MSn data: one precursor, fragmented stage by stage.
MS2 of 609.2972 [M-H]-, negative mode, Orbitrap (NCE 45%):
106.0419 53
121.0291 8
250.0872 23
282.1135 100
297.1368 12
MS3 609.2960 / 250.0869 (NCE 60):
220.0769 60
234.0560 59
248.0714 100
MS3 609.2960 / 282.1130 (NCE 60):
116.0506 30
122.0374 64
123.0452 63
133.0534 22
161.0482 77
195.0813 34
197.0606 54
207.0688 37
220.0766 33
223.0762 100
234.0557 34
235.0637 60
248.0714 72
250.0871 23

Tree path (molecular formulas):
C37H41N2O6-, minus C21H29NO4 gives C16H12NO2-
C37H41N2O6-, minus C20H25NO3 gives C17H16NO3-
FORMULA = C37H42N2O6
NAME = Liensinine
SMILES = C1CN(C)C(Cc2ccc(O)cc2)c2cc(Oc3cc(CC4c5cc(OC)c(OC)cc5CCN4C)ccc3O)c(OC)cc21
